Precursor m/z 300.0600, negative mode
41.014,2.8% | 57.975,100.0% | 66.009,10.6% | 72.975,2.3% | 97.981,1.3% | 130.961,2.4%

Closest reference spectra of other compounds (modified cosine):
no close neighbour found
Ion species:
[M-H]-
What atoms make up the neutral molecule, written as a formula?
C10H15N5O2S2
Assign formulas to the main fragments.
57.975 CNS-
How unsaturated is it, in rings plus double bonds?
6
What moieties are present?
amide; thioether; piperidine
Molecular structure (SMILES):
NC(=O)C1CCN(C(=O)CSc2nnc(N)s2)CC1
Instrument:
Orbitrap ID-X
Collision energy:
NCE 60
